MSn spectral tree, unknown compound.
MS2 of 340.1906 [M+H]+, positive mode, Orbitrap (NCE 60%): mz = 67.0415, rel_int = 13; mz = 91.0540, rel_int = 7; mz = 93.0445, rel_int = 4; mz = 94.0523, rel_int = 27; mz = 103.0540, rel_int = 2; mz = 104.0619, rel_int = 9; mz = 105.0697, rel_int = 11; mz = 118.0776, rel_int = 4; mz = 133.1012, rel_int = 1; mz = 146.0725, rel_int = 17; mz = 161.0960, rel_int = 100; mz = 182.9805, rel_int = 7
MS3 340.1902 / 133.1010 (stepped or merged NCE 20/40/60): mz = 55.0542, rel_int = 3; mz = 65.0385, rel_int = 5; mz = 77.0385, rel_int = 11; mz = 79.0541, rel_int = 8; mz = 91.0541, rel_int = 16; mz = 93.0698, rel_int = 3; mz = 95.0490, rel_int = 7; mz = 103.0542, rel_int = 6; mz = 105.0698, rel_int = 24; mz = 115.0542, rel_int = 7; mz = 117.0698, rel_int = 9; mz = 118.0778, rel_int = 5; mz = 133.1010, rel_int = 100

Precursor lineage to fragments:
C21H26NO3+, minus C11H13NO3 gives C10H13+
1. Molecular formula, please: C21H25NO3
2. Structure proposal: CCCc1cc2c(cc1NC(=O)c1ccc(C(C)(C)C)cc1)OCO2
